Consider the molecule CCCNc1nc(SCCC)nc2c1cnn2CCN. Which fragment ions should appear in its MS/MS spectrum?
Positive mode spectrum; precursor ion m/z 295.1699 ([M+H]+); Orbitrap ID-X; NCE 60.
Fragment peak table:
over 30%: 151.007 / 210.081 [C8H12N5S+] | 5 to 30%: 44.049 [C2H6N+] / 109.051 / 134.046 / 135.066 / 168.034 / 177.023 [C7H5N4S+] / 194.049 [C7H8N5S+] / 236.097 [C10H14N5S+] / 252.128 [C11H18N5S+] | up to 5%: 60.081 [C3H10N+] / 151.098 / 152.093 / 160.062 [C7H6N5+]
